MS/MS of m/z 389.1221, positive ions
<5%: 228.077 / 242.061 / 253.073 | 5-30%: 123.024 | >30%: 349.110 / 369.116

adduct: [M+H]+
neutral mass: 388.1147
formula: C19H15F3N4O2
fragments: 369.116 C19H15F2N4O2+, 349.110 C19H14FN4O2+, 253.073 C13H9N4O2+, 123.024 C7H4FO+
neutral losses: FH (hydrogen fluoride) to 369.116
smiles: Cc1[nH]nc(C(F)F)c1NC(=O)c1cccc(NC(=O)c2ccc(F)cc2)c1
instrument: Bruker timsTOF Pro 2
collision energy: 20 eV
ccs: 198.8
